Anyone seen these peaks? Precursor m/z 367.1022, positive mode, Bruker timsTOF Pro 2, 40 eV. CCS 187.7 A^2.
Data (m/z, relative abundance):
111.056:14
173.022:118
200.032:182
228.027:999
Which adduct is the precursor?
[M+H]+
What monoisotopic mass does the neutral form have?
366.0940
Ion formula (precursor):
C16H14F3N4O3+
Which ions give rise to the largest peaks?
228.027 C10H5F3NO2+, 200.032 C9H5F3NO+
The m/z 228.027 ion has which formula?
C10H5F3NO2+
Assign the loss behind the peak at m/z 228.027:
C6H9N3O
What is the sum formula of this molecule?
C16H13F3N4O3
Calc. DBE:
11
Which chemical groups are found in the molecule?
amide; benzene ring; indole; trifluoromethyl
Annotation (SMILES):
O=C(NCc1nnc(C2CC2)o1)c1cc2ccc(OC(F)(F)F)cc2[nH]1
